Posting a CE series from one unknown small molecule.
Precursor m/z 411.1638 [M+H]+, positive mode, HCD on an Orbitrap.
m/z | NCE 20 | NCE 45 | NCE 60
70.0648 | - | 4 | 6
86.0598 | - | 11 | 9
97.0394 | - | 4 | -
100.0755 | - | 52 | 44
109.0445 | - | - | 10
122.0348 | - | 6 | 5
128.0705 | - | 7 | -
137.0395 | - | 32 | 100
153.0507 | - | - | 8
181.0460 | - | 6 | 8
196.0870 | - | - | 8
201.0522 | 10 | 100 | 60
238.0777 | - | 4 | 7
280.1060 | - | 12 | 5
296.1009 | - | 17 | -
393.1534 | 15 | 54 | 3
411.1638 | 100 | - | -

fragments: 393.1534 C19H20F3N4O2+, 296.1009 C14H13F3N3O+, 280.1060 C14H13F3N3+, 201.0522 C10H8F3O+, 100.0755 C5H10NO+, 86.0598 C4H8NO+
formula: C19H21F3N4O3
smiles: O=C(Nc1ccn(CC(=O)N2CCOCC2)n1)c1ccccc1CCC(F)(F)F
